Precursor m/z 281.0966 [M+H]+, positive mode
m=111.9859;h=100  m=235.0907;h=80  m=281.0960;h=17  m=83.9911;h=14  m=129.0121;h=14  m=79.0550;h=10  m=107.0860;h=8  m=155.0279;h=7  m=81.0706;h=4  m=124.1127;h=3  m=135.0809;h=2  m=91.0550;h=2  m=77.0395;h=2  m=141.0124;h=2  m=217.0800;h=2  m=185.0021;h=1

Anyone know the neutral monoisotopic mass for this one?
280.0882
Formulas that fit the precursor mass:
C13H14ClFN4 (+0.8 ppm), C18H13FO2 (-2.3 ppm), C9H15F2N4O2P (-2.7 ppm), C13H16N2O3S (+4.1 ppm), C8H14F2N6OS (-8.8 ppm); 35 CHNOPSFCl formulas within 10 ppm
Elemental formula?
C13H16N2O3S
What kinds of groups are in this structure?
carboxylic acid; amide; pyrrolidine; thiazole
Canonical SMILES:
O=C(O)C1CC2CCCCC2N1C(=O)c1cscn1
Instrument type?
Bruker timsTOF Pro 2
Which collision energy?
stepped 20/40/60 eV
